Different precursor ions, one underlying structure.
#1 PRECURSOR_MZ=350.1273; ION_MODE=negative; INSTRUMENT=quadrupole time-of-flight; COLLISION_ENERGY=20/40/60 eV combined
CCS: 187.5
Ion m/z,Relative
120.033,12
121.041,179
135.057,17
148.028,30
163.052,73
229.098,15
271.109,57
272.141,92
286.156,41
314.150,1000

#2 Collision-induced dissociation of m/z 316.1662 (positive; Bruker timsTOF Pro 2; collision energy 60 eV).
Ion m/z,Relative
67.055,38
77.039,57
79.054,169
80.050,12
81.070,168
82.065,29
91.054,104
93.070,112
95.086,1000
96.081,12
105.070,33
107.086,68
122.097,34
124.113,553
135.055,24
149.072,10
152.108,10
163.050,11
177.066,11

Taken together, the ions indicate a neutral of 315.1579 from 350.1273 as [M+Cl]-, 315.1589 from 316.1662 as [M+H]+.
Formula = C17H21N3O3
Fragments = from the [M+Cl]- precursor, 314.150 C17H20N3O3-, 272.141 C15H18N3O2-, 271.109 C15H15N2O3-, 163.052 C8H7N2O2-, 121.041 C6H5N2O-
Smiles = O=C1COc2cc(NC(=O)C34CCCCC3CNC4)ccc2N1
